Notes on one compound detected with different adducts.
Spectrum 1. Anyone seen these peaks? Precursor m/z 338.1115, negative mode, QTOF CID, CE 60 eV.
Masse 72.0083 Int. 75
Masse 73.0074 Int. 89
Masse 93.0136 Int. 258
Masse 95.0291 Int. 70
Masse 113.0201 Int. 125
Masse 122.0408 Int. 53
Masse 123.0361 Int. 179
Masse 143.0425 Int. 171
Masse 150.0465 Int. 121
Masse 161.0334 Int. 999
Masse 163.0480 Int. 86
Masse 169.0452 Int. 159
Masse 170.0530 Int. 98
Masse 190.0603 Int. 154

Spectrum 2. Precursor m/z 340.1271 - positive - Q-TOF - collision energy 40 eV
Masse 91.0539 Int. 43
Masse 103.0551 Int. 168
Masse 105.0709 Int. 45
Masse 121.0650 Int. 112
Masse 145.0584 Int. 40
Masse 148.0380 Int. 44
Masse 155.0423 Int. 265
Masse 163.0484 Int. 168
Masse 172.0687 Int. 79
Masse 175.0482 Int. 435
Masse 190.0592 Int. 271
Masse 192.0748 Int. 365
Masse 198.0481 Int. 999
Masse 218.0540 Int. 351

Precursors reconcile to 339.1188 from 338.1115 as [M-H]-; 339.1198 from 340.1271 as [M+H]+.
What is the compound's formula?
C16H16F3N3O2
Identify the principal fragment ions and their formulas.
from the [M+H]+ precursor, 218.0540 C8H7F3N3O+, 192.0748 C7H9F3N3+, 190.0592 C7H7F3N3+, 175.0482 C7H6F3N2+, 163.0484 C6H6F3N2+
Q: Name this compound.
(2S)-2-hydroxy-3-phenyl-1-[3-(trifluoromethyl)-1H,4H,5H,6H,7H-pyrazolo[4,3-c]pyridin-5-yl]propan-1-one
Connectivity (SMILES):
C(c1ccccc1)C(O)C(=O)N1CCc2[nH]nc(C(F)(F)F)c2C1
